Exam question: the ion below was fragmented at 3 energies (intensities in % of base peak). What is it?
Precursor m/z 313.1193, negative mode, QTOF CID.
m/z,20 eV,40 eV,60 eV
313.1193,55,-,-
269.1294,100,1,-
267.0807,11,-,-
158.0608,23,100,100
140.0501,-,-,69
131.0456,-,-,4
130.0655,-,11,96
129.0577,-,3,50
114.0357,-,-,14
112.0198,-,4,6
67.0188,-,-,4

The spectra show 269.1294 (C16H17N2O2-) as the strongest signal at low energy, with 158.0608 (C10H8NO-) taking its place at high energy.
Adduct	[M-H]-
Fragments	269.1294 C16H17N2O2-; 158.0608 C10H8NO-; 140.0501 C10H6N-; 130.0655 C9H8N-; 114.0357 C8H4N-
Formula	C17H18N2O4
Name	(3S)-1-[6-(furan-2-yl)-2-methylpyridine-3-carbonyl]piperidine-3-carboxylic acid
Smiles	Cc1nc(-c2ccco2)ccc1C(=O)N1CCCC(C(=O)O)C1
